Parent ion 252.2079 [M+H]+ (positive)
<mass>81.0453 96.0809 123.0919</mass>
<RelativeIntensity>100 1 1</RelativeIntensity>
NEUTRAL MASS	251.1998
FORMULA	C14H25N3O
GROUPS	alcohol; tertiary amine; pyrrolidine; pyrazole
SMILES	CC(C)n1ccc(CN2CCCC2C(C)(C)O)n1
INSTRUMENT	Bruker timsTOF Pro 2
COLLISION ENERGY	60 eV
CCS	157.9
